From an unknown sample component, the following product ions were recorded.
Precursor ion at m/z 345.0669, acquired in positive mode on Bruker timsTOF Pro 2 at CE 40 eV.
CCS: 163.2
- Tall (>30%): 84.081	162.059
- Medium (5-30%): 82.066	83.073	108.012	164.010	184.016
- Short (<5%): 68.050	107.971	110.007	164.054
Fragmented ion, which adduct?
[M+H]+
Identify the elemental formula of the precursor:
C10H16F3N4O2S2+
Which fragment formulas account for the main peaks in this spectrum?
184.016 C4H5F3N3S+; 162.059 C6H12NO2S+; 108.012 C2H6NO2S+; 84.081 C5H10N+; 83.073 C5H9N+
What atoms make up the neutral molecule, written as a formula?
C10H15F3N4O2S2
IHD?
4
Structure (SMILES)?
CN(c1nc(C(F)(F)F)ns1)C1CCN(S(C)(=O)=O)CC1
